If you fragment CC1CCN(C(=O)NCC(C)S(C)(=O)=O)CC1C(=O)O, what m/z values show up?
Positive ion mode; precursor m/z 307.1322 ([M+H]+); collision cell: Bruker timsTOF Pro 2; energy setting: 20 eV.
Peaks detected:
strong (>30%): 138.059 [C4H12NO2S+] 289.122 [C12H21N2O4S+] 142.087 [C7H12NO2+] 307.133 [C12H23N2O5S+] 170.082 [C8H12NO3+]
medium (5-30%): 144.103 [C7H14NO2+] 209.130 [C11H17N2O2+] 126.092 [C7H12NO+] 98.097 [C6H12N+] 261.127 [C11H21N2O3S+]
